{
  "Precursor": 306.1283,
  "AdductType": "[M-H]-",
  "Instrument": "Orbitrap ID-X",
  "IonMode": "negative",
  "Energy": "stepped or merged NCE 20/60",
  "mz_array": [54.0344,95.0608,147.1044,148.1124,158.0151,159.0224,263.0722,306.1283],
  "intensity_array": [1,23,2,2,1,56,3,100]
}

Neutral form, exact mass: 307.1354. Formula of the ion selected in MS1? C15H20N3O2S-. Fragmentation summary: 263.0722 C12H13N3O2S-, 159.0224 C5H7N2O2S-, 95.0608 C5H7N2-. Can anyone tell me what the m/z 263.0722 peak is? C12H13N3O2S-. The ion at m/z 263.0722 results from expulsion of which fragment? C3H7. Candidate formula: C15H21N3O2S. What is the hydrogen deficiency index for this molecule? 7. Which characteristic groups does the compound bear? aniline nitrogen, sulfonamide, benzene ring, pyrazole. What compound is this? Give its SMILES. n1(C)cc(S(=O)(=O)Nc2ccc(CCCC)cc2)c(C)n1.
